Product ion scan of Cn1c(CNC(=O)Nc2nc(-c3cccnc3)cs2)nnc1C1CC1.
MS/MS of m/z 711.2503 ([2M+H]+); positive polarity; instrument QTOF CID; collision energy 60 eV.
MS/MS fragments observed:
TALL, above 30% of base peak: 179.0929 [C8H11N4O+]
MEDIUM, 5-30%: 136.0867 [C7H10N3+],153.1137 [C7H13N4+],178.0436 [C8H8N3S+],204.0227 [C9H6N3OS+]
CCS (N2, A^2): 242.5
